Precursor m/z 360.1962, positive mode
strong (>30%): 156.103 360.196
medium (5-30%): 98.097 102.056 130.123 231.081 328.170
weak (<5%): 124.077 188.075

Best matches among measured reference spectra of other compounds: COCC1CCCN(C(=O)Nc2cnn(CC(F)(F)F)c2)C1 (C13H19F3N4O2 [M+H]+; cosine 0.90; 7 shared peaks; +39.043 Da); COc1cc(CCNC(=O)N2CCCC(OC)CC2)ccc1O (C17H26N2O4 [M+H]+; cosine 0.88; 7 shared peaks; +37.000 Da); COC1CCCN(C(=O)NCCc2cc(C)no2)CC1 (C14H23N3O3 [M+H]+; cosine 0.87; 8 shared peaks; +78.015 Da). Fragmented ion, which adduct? [M+H]+. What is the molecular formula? C16H29N3O4S. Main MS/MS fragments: 328.170 C15H26N3O3S+; 156.103 C8H14NO2+; 130.123 C7H16NO+. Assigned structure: COC1CCCN(C(=O)NC2CCCN(S(=O)(=O)C3CC3)C2)CC1. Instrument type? Bruker timsTOF Pro 2. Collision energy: 20 eV. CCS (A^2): 179.2.
